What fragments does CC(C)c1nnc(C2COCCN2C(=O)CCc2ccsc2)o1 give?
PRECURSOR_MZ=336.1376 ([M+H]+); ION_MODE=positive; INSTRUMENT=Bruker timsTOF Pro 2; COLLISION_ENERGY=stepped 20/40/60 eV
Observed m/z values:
Major (30-100%): 86.0605; 113.0718; 198.1243
Moderate (5-30%): 97.0116; 111.0273; 336.1375
Minor (0-5%): 139.0217; 224.0748
Ion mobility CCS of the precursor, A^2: 172.1
